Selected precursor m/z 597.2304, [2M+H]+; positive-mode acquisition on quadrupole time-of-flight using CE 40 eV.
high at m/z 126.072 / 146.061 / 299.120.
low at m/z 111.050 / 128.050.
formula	C17H15FN2O2
smiles	CN(C(=O)C1CC(=O)Nc2ccccc21)c1ccccc1F
